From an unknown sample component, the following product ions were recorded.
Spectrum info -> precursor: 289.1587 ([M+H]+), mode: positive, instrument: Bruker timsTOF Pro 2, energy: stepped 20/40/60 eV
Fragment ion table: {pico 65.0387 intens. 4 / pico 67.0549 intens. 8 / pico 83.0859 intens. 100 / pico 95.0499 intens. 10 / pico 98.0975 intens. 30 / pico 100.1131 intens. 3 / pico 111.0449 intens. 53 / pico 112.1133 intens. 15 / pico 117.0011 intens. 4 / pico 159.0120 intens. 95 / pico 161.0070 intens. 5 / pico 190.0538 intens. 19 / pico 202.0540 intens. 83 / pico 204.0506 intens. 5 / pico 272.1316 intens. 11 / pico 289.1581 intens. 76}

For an [M+H]+ ion, the uncharged species has mass 289.1587 - 1.0073 = 288.1514 Da.
Neutral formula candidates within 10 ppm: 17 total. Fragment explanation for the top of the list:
C13H22ClFN4 -1.0 ppm, 93%
C11H18F2N6O +1.4 ppm, 74%
C13H24N2O3S +2.3 ppm, 98%
C14H17FN6 +5.4 ppm, 63%
C10H22F2N2O5 +6.1 ppm, 48%
m/z 117.0011 is explained by C13H24N2O3S as C4H5O2S+; no subformula of C13H22ClFN4 matches it.
Best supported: C13H24N2O3S, mass error +2.3 ppm, RDBE 3.
So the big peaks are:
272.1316 C13H22NO3S+, loss of ammonia (H3N)
202.0540 C8H12NO3S+, loss of C5H13N
190.0538 C7H12NO3S+, loss of C6H13N
159.0120 C6H7O3S+, loss of C7H18N2
112.1133 C7H14N+, loss of C6H11NO3S
98.0975 C6H12N+, loss of C7H13NO3S
95.0499 C6H7O+, loss of C7H18N2O2S
83.0859 C6H11+, loss of C7H14N2O3S
67.0549 C5H7+, loss of C8H18N2O3S
Which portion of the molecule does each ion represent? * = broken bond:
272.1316 *C(CCN(C)S(=O)(=O)c1cc(C)oc1C)C(C)C
202.0540 *CN(C)S(=O)(=O)c1cc(C)oc1C
190.0538 *N(C)S(=O)(=O)c1cc(C)oc1C
159.0120 *S(=O)(=O)c1cc(C)oc1C
Correct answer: Cc1cc(S(=O)(=O)N(C)CCC(N)C(C)C)c(C)o1 with formula C13H24N2O3S
WARNING: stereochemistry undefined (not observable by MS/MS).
